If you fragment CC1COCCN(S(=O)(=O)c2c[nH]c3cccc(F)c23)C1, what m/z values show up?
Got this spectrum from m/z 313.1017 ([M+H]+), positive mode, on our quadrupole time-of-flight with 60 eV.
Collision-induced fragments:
- S (above 30% of base peak): 150.0355
- M (5-30%): 134.0407, 123.0264, 122.0407, 107.0299, 102.0344, 95.0297, 75.0234
- W (below 5%): 130.0296, 116.1076, 74.0603
